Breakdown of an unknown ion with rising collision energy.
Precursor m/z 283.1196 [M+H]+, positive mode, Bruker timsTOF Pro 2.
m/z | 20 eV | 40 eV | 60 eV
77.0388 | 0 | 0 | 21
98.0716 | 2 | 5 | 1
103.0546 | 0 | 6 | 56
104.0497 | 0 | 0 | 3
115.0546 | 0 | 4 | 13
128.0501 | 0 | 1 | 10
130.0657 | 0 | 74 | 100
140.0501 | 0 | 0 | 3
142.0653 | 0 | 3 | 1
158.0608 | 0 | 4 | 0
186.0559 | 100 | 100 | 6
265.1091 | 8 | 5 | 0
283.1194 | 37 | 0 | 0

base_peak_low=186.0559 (C11H8NO2+); base_peak_high=130.0657 (C9H8N+)
Question: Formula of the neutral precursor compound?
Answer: C15H14N4O2
Question: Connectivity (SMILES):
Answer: Cc1c(C(=O)Nc2cnn(C)c2)c(O)nc2ccccc12
